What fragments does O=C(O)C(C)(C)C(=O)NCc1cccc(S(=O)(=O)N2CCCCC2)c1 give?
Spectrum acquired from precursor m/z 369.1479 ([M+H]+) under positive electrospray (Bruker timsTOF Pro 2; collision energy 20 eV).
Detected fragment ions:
above 30% of base peak: [325.159 [C16H25N2O3S+]]
5-30%: [238.090 [C12H16NO2S+], 323.143 [C16H23N2O3S+]]
below 5%: [84.081 [C5H10N+], 176.108 [C11H14NO+], 307.148 [C16H23N2O2S+], 351.139 [C17H23N2O4S+]]
